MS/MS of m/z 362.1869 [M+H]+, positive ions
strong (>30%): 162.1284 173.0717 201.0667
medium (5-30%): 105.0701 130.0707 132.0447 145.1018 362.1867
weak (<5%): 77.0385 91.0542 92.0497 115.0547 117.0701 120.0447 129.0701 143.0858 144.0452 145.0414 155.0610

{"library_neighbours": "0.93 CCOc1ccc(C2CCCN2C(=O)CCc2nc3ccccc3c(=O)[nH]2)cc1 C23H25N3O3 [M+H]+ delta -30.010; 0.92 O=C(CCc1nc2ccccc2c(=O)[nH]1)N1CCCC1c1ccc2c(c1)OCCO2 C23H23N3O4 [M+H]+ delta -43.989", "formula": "C22H23N3O2", "fragments": "201.0667 C11H9N2O2+; 173.0717 C10H9N2O+; 162.1284 C11H16N+; 155.0610 C10H7N2+; 145.1018 C11H13+; 105.0701 C8H9+; 92.0497 C6H6N+", "rdbe": "13", "smiles": "Cc1ccc(C2CCCN2C(=O)CCc2nc3ccccc3c(=O)[nH]2)cc1", "instrument": "Bruker timsTOF Pro 2", "collision_energy": "20/40/60 eV combined", "ccs": "191.4"}
